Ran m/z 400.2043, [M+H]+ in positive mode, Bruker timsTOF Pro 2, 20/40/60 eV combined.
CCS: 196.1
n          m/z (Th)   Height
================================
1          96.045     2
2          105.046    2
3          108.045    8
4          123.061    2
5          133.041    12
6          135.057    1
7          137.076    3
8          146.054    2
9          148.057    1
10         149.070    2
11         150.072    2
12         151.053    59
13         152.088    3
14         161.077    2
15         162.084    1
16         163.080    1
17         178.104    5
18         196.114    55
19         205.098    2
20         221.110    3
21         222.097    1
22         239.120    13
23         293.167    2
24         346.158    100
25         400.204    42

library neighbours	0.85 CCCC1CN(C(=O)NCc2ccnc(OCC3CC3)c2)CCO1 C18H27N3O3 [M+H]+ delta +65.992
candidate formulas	C22H26FN3O3 (+3.0 ppm), C12H30N7O6P (-6.2 ppm), C18H22FN9O (+9.7 ppm); 76 CHNOPSFCl formulas within 10 ppm
formula	C22H26FN3O3
smiles	Cc1cc(C2CN(C(=O)NCc3ccc(OCC4CC4)nc3)CCO2)ccc1F
